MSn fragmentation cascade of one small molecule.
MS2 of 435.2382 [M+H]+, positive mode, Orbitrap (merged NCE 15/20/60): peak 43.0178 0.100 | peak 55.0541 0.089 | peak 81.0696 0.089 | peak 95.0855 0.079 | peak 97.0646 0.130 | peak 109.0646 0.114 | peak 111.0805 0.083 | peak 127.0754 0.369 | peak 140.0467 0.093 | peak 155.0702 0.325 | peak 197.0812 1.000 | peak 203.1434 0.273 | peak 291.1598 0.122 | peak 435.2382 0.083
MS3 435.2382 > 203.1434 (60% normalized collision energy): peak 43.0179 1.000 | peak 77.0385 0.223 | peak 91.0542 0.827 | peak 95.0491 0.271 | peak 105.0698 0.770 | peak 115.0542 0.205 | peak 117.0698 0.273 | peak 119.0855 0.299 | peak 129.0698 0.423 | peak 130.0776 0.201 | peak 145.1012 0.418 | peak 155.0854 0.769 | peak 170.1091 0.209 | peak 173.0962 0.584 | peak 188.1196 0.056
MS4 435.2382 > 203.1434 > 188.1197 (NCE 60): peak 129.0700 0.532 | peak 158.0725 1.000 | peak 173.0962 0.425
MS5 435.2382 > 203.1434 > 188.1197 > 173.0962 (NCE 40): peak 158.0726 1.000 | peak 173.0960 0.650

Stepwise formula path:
C24H35O7+ -(C10H16O6)-> C14H19O+ -(CH3)-> C13H16O+ -(CH3)-> C12H13O+
Give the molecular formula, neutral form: C24H34O7
What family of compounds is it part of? Fatty alcohols
NP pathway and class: Polyketides > Linear polyketides > Open-chain polyketides
What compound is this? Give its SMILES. COc1c(C)c(C(C)(O)C(O)C(C)=CC(C)=CC2(C)OC(C)C3(C)OC23)oc(=O)c1C
Compound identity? Verrucosidinol
